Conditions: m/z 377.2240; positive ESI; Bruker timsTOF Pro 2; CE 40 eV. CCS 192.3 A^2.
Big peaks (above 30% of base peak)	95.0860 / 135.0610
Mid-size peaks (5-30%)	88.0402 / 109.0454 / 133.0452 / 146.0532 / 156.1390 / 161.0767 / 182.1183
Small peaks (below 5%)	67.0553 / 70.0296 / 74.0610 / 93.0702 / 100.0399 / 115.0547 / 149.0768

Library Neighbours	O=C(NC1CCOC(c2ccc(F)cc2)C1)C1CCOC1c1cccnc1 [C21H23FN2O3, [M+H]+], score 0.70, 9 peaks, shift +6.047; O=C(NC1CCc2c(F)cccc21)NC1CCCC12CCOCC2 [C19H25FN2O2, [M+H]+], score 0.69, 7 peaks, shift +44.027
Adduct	[M+H]+
Neutral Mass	376.2162
Formula	C21H29FN2O3
Fragments	161.0767 C11H10F+; 156.1390 C9H18NO+; 146.0532 C10H7F+; 135.0610 C9H8F+; 133.0452 C9H6F+; 109.0454 C7H6F+; 95.0860 C7H11+; 88.0402 C3H6NO2+
Smiles	O=C(NC1CCOC(c2ccc(F)cc2)C1)N1CCOCC2(CCCC2)C1
